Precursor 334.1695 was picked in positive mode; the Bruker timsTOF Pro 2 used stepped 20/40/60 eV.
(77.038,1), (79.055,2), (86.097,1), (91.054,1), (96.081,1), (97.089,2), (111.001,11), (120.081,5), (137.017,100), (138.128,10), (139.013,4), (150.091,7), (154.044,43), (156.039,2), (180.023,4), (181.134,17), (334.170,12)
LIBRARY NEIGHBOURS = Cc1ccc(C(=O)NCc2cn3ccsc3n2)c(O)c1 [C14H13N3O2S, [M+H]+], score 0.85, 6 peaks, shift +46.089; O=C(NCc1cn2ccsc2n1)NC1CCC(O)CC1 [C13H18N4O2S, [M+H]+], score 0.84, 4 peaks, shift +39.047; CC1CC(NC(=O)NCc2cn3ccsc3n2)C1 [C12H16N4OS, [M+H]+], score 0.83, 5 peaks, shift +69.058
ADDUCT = [M+H]+
FORMULA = C16H23N5OS
SMILES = CN1C2CCCC1CC(NC(=O)NCc1cn3ccsc3n1)C2
